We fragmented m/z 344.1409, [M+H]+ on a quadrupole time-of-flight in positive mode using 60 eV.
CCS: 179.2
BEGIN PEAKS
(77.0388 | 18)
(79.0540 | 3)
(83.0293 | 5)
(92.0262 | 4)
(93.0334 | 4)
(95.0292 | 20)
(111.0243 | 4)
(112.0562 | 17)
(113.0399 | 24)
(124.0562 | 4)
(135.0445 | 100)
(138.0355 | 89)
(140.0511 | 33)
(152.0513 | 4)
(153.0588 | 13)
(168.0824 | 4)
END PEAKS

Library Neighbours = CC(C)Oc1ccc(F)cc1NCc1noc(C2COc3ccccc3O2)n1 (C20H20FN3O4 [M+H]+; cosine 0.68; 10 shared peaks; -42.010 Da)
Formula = C18H18FN3O3
Fragments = 140.0511 C7H7FNO+, 138.0355 C7H5FNO+, 113.0399 C6H6FO+, 95.0292 C6H4F+, 77.0388 C6H5+
Groups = methoxy, aniline nitrogen, benzene ring, aryl fluoride
Smiles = CCOc1cc(F)ccc1NCc1nnc(-c2ccccc2OC)o1
